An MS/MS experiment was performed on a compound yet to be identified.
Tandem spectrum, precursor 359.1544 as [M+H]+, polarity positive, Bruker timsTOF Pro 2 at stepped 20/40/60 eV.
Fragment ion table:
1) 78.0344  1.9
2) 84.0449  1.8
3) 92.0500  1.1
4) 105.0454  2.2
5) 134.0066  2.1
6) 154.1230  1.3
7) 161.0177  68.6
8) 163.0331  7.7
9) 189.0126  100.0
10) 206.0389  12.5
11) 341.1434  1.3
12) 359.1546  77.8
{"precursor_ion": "C18H23N4O2S+", "formula": "C18H22N4O2S", "groups": "amide; lactam; pyridine; thiazole", "smiles": "N(C(=O)c1cnc(-c2ccccn2)s1)C1CCC(=O)NC1C(C)(C)C"}
